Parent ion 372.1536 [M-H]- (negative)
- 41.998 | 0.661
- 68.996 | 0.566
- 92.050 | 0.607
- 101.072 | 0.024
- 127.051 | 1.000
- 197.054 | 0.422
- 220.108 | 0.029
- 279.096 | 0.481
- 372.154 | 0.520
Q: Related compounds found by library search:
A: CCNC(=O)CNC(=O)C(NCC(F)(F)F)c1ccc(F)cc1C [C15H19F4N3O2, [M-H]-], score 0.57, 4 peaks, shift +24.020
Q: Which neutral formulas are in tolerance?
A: C15H33ClNO3PS (+0.4 ppm), C17H22F3N3O3 (-1.2 ppm), C12H28FN5O3S2 (-2.4 ppm); 40 CHNOPSFCl formulas within 5 ppm
Q: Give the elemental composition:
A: C17H22F3N3O3
Q: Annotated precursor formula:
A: C17H21F3N3O3-
Q: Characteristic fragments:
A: 41.998 = cyanate
Q: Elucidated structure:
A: CC(C)(NC(=O)C(F)(F)F)C(=O)N1CCC(O)(Cc2ccccn2)CC1
Q: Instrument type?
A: Orbitrap ID-X, MSn scans merged into one pseudo-MS2
Q: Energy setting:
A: stepped or merged NCE 20/30/40/60
